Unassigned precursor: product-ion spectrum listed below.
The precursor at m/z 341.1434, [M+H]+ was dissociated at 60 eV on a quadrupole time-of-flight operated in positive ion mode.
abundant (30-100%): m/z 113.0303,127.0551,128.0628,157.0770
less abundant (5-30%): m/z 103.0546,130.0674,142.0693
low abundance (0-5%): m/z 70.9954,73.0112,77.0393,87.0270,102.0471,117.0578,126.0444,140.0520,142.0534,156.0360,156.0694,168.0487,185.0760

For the [M+H]+ case the neutral comes to 341.1434 - 1.0073 = 340.1361 Da.
Accurate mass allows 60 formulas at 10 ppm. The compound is C18H20N4OS (+1.0 ppm, 11 rings plus double bonds).
Product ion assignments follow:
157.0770 C10H9N2+, loss of C8H12N2OS
142.0693 C7H12NS+, loss of C11H9N3O
140.0520 C7H10NS+, loss of C11H11N3O
113.0303 C5H7NS+, loss of C13H14N3O
77.0393 C6H5+, loss of C12H16N4OS; phenyl
Substructure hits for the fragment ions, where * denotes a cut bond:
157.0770 *Cc1ccc(-c2ccn[nH]2)cc1
142.0693 *c1sc(CCC)nc1C
140.0520 *c1sc(CCC)nc1C
113.0303 *Cc1nc(C)c(*)s1
Spectrum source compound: CCCc1nc(C)c(C(=O)NCc2ccc(-c3ccn[nH]3)cc2)s1, C18H20N4OS.
